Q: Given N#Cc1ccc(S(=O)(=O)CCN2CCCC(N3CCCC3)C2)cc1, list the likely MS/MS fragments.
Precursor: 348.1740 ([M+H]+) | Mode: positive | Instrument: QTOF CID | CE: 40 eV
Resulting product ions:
82.065|5.1% (C5H8N+),
83.073|30.8% (C5H9N+),
96.081|24.5% (C6H10N+),
110.097|49.7% (C7H12N+),
111.104|33.1% (C7H13N+),
165.997|3.6% (C7H4NO2S+),
194.028|2.1% (C9H8NO2S+),
223.054|28.6%,
249.070|5.2% (C12H13N2O2S+),
277.101|100.0% (C14H17N2O2S+),
279.100|7.8%
